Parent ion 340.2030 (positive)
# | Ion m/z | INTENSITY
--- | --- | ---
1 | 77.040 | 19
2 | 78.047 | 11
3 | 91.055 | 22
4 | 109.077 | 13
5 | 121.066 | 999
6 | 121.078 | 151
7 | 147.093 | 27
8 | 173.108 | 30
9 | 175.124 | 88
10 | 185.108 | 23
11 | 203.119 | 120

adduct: [M+H]+
neutral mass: 339.1947
candidate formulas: C19H30ClNO2 (-2.3 ppm), C20H25N3O2 (+3.1 ppm), C25H25N (-8.8 ppm); 27 CHNOPSFCl formulas within 10 ppm
formula: C20H25N3O2
fragments: 203.119 C12H15N2O+, 175.124 C11H15N2+, 173.108 C11H13N2+, 121.078 C7H9N2+, 121.066 C8H9O+
diagnostic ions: 121.066 = methoxybenzyl, 91.055 = benzyl/tropylium
rdbe: 10
groups: amide, methoxy, benzene ring, pyridine, piperidine
name: N-[(4-methoxyphenyl)methyl]-1-(4-methylpyridin-2-yl)piperidine-4-carboxamide
smiles: COc1ccc(CNC(=O)C2CCN(c3cc(C)ccn3)CC2)cc1
instrument: Bruker timsTOF Pro 2
collision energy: 40 eV
ccs: 178.3
